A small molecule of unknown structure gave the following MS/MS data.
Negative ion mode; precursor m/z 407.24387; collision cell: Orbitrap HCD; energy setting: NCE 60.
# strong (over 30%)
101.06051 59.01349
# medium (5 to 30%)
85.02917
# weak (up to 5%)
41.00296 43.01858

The [M-H]- assignment implies a neutral mass of 407.24387 + 1.0073 = 408.2511 Da.
22 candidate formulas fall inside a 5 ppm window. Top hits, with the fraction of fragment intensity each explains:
C23H36O6 -0.1 ppm, 100%
C20H37FO7 -2.9 ppm, 100%
C24H32N4O2 -3.4 ppm, 100%
Tied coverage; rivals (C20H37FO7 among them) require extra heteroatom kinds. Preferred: C23H36O6, -0.1 ppm, RDBE 6.
Peak-by-peak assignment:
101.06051 C5H9O2-, loss of C18H26O4
85.02917 C4H5O2-, loss of C19H30O4
59.01349 C2H3O2-, loss of C21H32O4; acetate or sugar cross-ring ion
41.00296 C2HO-, loss of C21H34O5
Biosynthetic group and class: Polyketides > Cyclic polyketides > Monacolins and Monacolin derivatives
Reported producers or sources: Penicillium javanicum, Penicillium citrinum
Solution: Mevinic acid (C23H36O6), SMILES CCC(C)C(=O)OC1CCC=C2C=CC(C)C(CCC(O)CC(O)CC(=O)O)C21.
